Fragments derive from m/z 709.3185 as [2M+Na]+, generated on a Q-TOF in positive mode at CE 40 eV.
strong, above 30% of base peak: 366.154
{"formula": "C17H21N5O3"}
